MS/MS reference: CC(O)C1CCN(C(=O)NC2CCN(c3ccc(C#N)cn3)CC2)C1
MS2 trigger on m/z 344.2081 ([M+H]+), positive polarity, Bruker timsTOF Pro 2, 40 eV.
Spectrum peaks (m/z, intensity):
mz:
68.049, 69.057, 69.070, 70.065, 79.054, 81.070, 96.081, 98.097, 99.081, 116.107, 132.056, 142.086, 158.072, 184.088, 186.103, 229.109
Height:
2, 2, 7, 5, 3, 9, 2, 100, 7, 33, 59, 15, 13, 5, 35, 23
annotation:
C4H6N+, C4H7N+, C5H9+, C4H8N+, C6H7+, C6H9+, C6H10N+, C6H12N+, C6H11O+, C6H14NO+, C7H6N3+, C7H12NO2+, C9H8N3+, C11H10N3+, C11H12N3+, C12H13N4O+
CCS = 190.1
